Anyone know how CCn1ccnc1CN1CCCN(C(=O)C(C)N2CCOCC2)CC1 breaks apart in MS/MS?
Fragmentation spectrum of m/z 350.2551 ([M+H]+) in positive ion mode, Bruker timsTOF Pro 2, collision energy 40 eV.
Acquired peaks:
114.092 999
109.076 227
112.076 94
209.176 33
113.108 26
81.045 26
CCS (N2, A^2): 182.5
